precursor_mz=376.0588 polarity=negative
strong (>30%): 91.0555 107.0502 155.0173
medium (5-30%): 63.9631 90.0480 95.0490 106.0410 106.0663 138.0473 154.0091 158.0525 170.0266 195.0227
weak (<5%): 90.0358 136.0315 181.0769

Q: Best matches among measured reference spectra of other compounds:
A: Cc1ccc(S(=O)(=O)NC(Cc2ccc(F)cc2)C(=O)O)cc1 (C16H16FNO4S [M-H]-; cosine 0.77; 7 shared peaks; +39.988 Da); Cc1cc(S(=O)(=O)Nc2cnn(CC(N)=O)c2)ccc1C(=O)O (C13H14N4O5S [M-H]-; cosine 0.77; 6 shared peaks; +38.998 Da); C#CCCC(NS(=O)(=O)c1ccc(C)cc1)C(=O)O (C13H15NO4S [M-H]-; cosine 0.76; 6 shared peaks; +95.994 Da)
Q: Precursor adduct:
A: [M-H]-
Q: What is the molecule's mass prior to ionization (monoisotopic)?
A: 377.0657
Q: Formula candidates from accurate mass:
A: C14H14F3N3O4S (+1.0 ppm), C9H9F6N7O3 (-2.7 ppm), C13H20N3O4PS2 (+7.4 ppm); 156 CHNOPSFCl formulas within 10 ppm
Q: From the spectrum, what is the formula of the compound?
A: C14H14F3N3O4S
Q: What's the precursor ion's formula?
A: C14H13F3N3O4S-
Q: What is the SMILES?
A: Cc1cc(S(=O)(=O)Nc2cc(C)n(CC(F)(F)F)n2)ccc1C(=O)O
Q: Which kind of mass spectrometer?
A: Bruker timsTOF Pro 2
Q: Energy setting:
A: 60 eV
Q: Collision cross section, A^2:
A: 171.4
